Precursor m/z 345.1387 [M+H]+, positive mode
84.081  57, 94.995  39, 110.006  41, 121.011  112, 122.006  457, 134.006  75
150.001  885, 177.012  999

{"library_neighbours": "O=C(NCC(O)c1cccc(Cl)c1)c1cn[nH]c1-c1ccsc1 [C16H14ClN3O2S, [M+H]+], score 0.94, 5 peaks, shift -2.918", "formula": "C17H20N4O2S", "diagnostic_ions": "84.081 = tetrahydropyridinium (piperidine type)", "groups": "amide, piperidine, thiophene, pyrazole", "smiles": "O=C(NC1CCN(C(=O)C2CC2)CC1)c1c[nH]nc1-c1ccsc1", "instrument": "Bruker timsTOF Pro 2", "collision_energy": "60 eV", "ccs": "180.4"}
